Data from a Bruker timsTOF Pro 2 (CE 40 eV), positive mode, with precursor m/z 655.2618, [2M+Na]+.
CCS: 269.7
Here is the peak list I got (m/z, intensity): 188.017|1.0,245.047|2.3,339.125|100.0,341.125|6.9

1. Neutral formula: C16H20N4OS
2. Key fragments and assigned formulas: 339.125 C16H20N4NaOS+
3. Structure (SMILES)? CN(C(=O)c1cn(Cc2cccs2)nn1)C(C1CC1)C1CC1
